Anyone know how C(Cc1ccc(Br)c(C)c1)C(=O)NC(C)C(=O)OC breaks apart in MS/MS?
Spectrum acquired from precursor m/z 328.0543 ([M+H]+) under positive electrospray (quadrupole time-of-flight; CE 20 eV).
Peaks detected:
**w (up to 5%)** 328.0546, 296.0281
**m (5 to 30%)** 196.9963, 268.0335, 182.9810
**s (over 30%)** 104.0715
Ion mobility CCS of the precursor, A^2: 164.2
